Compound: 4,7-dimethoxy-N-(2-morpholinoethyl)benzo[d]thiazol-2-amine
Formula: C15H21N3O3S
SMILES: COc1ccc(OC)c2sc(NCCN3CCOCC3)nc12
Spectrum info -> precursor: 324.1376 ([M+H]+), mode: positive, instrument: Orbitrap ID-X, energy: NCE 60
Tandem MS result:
42.034, 68
70.065, 284
84.080, 110
86.096, 34
114.091, 1000
207.022, 803
222.046, 233
237.069, 150
